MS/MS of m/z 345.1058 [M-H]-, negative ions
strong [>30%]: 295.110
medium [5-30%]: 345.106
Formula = C18H16F2N2O3
Fragments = 295.110 C17H15N2O3-
Rdbe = 11
Smiles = O=C1CCCc2cc(NC(=O)c3ccccc3OC(F)F)ccc2N1
Instrument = Bruker timsTOF Pro 2
Collision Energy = 20 eV
Ccs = 182.4
